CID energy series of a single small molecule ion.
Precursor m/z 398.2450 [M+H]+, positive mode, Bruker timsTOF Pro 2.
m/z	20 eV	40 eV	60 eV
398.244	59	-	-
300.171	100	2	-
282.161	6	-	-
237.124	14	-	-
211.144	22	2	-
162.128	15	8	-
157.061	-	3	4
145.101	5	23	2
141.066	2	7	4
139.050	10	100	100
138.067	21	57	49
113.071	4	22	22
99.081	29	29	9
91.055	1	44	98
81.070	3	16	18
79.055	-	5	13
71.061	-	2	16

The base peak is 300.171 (C17H22N3O2+) when the collision energy is low and 139.050 (C6H7N2O2+) when it is high.
Fragments	300.171 C17H22N3O2+, 237.124 C12H17N2O3+, 211.144 C11H19N2O2+, 162.128 C11H16N+, 145.101 C11H13+, 139.050 C6H7N2O2+, 138.067 C6H8N3O+, 113.071 C5H9N2O+
Formula	C23H31N3O3
Name	1,3-dimethyl-5-[(oxan-2-yl)methoxy]-N-[(3-phenylcyclobutyl)methyl]-1H-pyrazole-4-carboxamide
Smiles	Cc1nn(C)c(OCC2CCCCO2)c1C(=O)NCC1CC(c2ccccc2)C1
